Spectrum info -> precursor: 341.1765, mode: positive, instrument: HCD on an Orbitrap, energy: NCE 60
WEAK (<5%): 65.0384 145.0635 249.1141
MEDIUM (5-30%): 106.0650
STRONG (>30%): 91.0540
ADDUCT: [M+H]+
FORMULA: C22H20N4
FRAGMENTS: 145.0635 C8H7N3+, 106.0650 C7H8N+, 91.0540 C7H7+
DIAGNOSTIC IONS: 91.0540 = benzyl/tropylium
NAME: DBeQ
SMILES: c1ccc(CNc2nc(NCc3ccccc3)c3ccccc3n2)cc1
